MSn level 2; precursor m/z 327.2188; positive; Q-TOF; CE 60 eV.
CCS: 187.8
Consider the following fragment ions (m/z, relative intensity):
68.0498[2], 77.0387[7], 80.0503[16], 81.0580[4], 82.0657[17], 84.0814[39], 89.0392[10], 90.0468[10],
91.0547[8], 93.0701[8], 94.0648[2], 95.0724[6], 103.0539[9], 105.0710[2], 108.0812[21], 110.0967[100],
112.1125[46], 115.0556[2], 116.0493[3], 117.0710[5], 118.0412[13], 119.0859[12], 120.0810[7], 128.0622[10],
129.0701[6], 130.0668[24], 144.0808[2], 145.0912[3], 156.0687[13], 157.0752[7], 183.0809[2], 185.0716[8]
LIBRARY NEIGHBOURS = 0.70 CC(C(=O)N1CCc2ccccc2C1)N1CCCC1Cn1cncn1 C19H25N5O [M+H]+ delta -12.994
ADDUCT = [M+H]+
NEUTRAL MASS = 326.2107
FORMULA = C19H26N4O
FRAGMENTS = 112.1125 C7H14N+, 110.0967 C7H12N+, 84.0814 C5H10N+
SMILES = CCN1CCC(N(C)C(=O)c2ccc(Cn3ccnc3)cc2)CC1
